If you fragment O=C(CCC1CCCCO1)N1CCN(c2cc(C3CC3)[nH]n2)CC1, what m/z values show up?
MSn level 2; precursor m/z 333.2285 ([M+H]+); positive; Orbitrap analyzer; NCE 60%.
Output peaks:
- ABUNDANT (over 30%): 81.0698 95.0855 97.0648 150.1026 193.1449
- LESS ABUNDANT (5 to 30%): 67.0542 79.0542 85.0284
